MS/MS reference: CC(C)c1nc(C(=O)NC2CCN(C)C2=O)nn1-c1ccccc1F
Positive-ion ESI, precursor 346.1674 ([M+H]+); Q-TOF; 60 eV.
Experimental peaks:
83.0299 537
95.0296 263 C6H4F+
98.0606 314 C5H8NO+
107.0297 181
108.0249 41
110.0404 39
123.0356 104
135.0359 999
163.0308 40
231.1049 209 C12H12FN4+
232.0915 181
257.1200 37 C14H14FN4+
